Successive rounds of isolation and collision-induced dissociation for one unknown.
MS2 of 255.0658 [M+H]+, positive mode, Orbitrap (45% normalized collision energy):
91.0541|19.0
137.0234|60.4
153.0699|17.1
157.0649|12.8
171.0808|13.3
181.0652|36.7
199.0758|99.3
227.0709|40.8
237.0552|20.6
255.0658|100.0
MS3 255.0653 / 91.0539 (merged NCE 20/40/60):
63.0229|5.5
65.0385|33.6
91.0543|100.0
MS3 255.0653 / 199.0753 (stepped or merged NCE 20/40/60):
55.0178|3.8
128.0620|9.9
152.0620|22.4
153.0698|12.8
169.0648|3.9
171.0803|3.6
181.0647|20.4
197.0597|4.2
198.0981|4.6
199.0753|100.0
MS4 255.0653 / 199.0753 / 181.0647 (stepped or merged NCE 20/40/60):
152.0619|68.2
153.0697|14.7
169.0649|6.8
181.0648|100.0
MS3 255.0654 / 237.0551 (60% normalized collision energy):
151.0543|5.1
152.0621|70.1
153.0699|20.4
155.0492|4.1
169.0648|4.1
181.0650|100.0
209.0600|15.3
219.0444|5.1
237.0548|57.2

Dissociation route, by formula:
C15H11O4+, minus C2O2 gives C13H11O2+, minus H2O gives C13H9O+
C15H11O4+, minus H2O gives C15H9O3+
1. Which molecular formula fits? C15H10O4
2. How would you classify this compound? Isoflav-2-enes
3. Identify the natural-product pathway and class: Shikimates and Phenylpropanoids; Isoflavonoids
4. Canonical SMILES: O=c1c(-c2ccc(O)cc2)coc2cc(O)ccc12
5. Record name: daidzein
6. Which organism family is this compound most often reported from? Fabaceae
